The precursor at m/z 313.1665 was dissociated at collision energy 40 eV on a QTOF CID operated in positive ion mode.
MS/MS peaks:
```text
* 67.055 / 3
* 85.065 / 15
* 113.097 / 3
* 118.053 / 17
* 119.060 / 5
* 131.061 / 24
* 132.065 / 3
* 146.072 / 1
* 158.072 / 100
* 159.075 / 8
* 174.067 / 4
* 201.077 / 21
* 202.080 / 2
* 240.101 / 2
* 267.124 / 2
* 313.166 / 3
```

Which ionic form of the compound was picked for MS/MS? [M+H]+. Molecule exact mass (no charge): 312.1586. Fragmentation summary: 201.077 C10H9N4O+; 131.061 C8H7N2+; 118.053 C7H6N2+; 85.065 C5H9O+; 67.055 C5H7+. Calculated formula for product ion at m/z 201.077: C10H9N4O+. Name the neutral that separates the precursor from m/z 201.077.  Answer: C7H12O. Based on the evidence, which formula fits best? C17H20N4O2. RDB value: 10. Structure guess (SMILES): CCOC1(c2nc(Cn3cnc4ccccc43)no2)CCCC1.
